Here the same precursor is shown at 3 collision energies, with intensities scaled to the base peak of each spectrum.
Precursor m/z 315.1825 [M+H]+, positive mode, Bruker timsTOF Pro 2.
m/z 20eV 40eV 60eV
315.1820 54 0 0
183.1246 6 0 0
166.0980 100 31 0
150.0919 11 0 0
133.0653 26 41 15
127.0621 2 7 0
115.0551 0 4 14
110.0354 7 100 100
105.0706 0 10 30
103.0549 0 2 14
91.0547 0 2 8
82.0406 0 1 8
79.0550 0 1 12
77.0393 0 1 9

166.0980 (C8H12N3O+) is most intense at low collision energy but is overtaken by 110.0354 (C4H4N3O+) at high collision energy.
{"fragments": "166.0980 C8H12N3O+, 150.0919 C9H12NO+, 133.0653 C9H9O+, 115.0551 C9H7+, 110.0354 C4H4N3O+, 105.0706 C8H9+, 103.0549 C8H7+, 79.0550 C6H7+", "formula": "C17H22N4O2", "smiles": "c1nn(CC(C)C)cc1NC(=O)NC1c2ccccc2CC1O"}
